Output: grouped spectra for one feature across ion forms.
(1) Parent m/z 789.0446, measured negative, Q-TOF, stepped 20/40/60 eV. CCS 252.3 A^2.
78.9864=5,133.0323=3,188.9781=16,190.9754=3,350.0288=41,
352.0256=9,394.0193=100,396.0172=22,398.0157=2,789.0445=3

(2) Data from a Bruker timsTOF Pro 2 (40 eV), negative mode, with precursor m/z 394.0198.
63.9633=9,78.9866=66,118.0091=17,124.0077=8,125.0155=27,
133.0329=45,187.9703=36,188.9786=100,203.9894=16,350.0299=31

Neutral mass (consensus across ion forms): 395.0259 from 789.0446 as [2M-H]-, 395.0271 from 394.0198 as [M-H]-
1. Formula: C14H18ClNO6S2
2. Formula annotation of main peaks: from the [2M-H]- precursor, 394.0193 C14H17ClNO6S2-; 188.9781 C7H6ClO2S-; 133.0323 C5H9O2S-; 78.9864 CH3O2S-
3. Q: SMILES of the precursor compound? Cc1c(Cl)cc(S(=O)(=O)N2CCC(CS(C)(=O)=O)C2)cc1C(=O)O
